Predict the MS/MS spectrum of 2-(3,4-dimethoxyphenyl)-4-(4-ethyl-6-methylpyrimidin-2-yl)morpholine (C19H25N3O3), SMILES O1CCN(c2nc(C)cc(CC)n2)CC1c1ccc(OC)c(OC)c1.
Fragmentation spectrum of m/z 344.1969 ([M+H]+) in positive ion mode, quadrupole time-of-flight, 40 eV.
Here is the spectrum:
mz: 121.0765 138.1033 148.0874 149.0951 150.1025 162.1030 164.1188 165.1124 192.1131 256.1403 284.1397 299.1629 300.1697 310.1554 328.1661
I(rel): 0.05 0.04 0.04 0.11 0.06 0.06 1.00 0.11 0.04 0.05 0.26 0.05 0.04 0.06 0.06
ion: [C7H9N2+] [C7H12N3+] [C8H10N3+] [C10H13O+] [C8H12N3+] [C9H12N3+] [C9H14N3+] - [C10H14N3O+] - [C16H18N3O2+] - [C17H22N3O2+] [C18H20N3O2+] [C18H22N3O3+]
